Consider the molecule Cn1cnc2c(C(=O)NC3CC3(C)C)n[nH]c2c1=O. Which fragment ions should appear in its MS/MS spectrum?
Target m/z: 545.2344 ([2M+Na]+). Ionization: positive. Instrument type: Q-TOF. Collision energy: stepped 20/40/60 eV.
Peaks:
mass:284.1115; rel_int:100; ion:C12H15N5NaO2+ | mass:159.0824; rel_int:9 |
mass:131.0875; rel_int:4 | mass:98.0600; rel_int:3; ion:C5H8NO+ |
mass:114.0548; rel_int:3
